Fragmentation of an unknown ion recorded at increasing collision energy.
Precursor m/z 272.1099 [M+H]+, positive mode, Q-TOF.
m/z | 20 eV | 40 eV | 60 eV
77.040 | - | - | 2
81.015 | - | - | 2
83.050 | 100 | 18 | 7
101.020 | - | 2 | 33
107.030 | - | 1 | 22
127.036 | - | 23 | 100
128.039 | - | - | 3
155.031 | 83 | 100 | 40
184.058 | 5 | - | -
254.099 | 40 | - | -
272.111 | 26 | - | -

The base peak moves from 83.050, C5H7O+, at the lowest energy to 127.036, C7H5F2+, at the highest.
{"fragments": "254.099 C13H14F2NO2+; 155.031 C8H5F2O+; 127.036 C7H5F2+; 83.050 C5H7O+", "formula": "C13H15F2NO3", "smiles": "Cc1cc(C(=O)NCC2(O)CCOC2)c(F)cc1F"}
